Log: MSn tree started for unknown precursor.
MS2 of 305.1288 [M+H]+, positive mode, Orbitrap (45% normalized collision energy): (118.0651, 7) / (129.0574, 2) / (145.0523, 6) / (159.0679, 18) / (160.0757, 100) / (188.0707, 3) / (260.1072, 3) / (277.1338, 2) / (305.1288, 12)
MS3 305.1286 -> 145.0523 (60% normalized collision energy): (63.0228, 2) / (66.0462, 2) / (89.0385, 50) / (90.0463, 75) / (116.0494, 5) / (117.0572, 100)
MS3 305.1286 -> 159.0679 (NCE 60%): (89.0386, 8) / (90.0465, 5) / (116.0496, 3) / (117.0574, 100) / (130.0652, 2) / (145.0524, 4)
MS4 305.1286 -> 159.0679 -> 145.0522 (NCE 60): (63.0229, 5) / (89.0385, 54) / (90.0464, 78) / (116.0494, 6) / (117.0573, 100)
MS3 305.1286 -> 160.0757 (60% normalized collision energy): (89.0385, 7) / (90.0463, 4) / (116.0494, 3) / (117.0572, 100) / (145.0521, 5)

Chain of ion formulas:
C19H17N2O2+ -(C10H10NO)-> C9H7NO+
C19H17N2O2+ -(C9H8NO)-> C10H9NO+ -(CH2)-> C9H7NO+
C19H17N2O2+ -(C9H7NO)-> C10H10NO+
{"formula": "C19H16N2O2", "smiles": "COc1ccc2nccc(C(=O)N3Cc4ccccc4C3)c2c1"}
